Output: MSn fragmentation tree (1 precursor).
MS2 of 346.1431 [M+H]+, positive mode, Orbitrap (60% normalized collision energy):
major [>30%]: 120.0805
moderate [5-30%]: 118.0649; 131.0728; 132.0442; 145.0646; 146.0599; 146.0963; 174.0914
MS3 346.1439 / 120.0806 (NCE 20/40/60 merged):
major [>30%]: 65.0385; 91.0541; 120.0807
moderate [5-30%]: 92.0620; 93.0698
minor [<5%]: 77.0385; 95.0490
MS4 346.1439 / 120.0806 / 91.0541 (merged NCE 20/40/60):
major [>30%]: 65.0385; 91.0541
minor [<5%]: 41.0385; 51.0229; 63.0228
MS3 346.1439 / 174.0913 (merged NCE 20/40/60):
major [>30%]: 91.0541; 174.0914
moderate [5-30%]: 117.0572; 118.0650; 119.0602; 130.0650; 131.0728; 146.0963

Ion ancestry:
C22H20NO3+, minus C14H10O3 gives C8H10N+, minus CH3N gives C7H7+
C22H20NO3+, minus C11H8O2 gives C11H12NO+
Predicted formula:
C22H19NO3
Structure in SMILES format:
Cc1ccc(N2CC(C(=O)Oc3cccc4ccccc34)CC2=O)cc1
